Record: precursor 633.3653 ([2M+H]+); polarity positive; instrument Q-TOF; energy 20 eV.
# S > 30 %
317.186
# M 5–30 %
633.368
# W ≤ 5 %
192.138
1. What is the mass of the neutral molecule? 316.1787
2. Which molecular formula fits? C18H24N2O3
3. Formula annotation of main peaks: 317.186 C18H25N2O3+
4. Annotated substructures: amide, lactam, benzene ring
5. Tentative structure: CC(C)Oc1ccc2c(c1)CCCN2C(=O)C1CCCC(=O)N1
